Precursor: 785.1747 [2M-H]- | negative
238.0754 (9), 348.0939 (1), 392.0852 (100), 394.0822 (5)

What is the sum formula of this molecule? C18H20ClN3O3S. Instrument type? Bruker timsTOF Pro 2. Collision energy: 40 eV. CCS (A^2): 269.4.
